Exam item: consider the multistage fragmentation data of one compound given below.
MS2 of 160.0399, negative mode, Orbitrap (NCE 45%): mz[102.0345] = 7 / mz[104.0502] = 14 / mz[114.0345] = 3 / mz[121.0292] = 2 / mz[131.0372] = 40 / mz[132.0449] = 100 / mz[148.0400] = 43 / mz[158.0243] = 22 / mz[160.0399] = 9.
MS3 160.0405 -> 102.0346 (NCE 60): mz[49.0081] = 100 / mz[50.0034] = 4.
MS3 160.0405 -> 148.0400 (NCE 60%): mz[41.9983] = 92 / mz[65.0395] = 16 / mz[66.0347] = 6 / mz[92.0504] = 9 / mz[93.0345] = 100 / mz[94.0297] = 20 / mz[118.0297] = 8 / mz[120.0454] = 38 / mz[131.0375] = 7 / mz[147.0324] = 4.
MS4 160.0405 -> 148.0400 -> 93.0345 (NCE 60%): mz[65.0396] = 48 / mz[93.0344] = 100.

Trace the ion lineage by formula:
C9H6NO2- -(C2H2O2)-> C7H4N-
C9H6NO2- -(C)-> C8H6NO2- -(C2HNO)-> C6H5O-
1. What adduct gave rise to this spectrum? [M-H]-
2. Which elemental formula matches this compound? C9H7NO2
3. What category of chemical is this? Indoles and derivatives / Hydroxyindoles
4. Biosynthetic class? Alkaloids / Tryptophan alkaloids
5. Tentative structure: O=Cc1c[nH]c2cccc(O)c12
6. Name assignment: 4-hydroxy-1H-indole-3-carbaldehyde
